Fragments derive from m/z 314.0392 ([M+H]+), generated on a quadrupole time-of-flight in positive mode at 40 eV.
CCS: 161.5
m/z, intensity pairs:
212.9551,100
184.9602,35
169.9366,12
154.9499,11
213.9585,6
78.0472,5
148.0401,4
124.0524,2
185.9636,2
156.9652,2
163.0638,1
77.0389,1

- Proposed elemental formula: C13H16BrNO3
- Annotated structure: C(=O)(c1cc(OC)ccc1Br)N1CC(OCC)C1
